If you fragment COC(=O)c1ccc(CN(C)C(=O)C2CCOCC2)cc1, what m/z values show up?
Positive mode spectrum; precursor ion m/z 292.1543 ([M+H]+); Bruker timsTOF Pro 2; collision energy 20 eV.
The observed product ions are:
>30% | 149.060; 180.103; 292.155
5-30% | 85.065; 113.060; 142.087; 260.128; 274.145
<5% | 121.065
